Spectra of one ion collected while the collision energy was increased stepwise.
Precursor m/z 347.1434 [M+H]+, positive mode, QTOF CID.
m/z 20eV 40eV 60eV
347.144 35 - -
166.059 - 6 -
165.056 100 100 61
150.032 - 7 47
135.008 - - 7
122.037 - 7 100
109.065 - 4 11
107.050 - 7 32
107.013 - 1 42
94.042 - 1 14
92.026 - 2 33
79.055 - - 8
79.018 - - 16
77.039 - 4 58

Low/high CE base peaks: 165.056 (C9H9O3+) / 122.037 (C7H6O2+).
For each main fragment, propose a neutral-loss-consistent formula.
165.056 C9H9O3+; 122.037 C7H6O2+; 109.065 C7H9O+; 107.050 C7H7O+; 94.042 C6H6O+; 92.026 C6H4O+; 79.018 C5H3O+; 77.039 C6H5+
Neutral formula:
C18H22N2O3S
Proper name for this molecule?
1-(2,5-dimethoxybenzoyl)-4-(4-methyl-1,3-thiazol-2-yl)piperidine
Identify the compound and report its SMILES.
COc1ccc(OC)c(C(=O)N2CCC(c3nc(C)cs3)CC2)c1
